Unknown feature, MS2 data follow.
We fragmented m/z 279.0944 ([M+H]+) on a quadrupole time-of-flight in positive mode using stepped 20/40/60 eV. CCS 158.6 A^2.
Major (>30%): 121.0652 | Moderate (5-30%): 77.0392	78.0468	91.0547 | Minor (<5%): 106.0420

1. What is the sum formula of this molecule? C14H12F2N2O2
2. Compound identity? 3,5-difluoro-N-[(3-methoxyphenyl)methyl]pyridine-2-carboxamide
3. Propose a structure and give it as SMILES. COc1cccc(CNC(=O)c2ncc(F)cc2F)c1
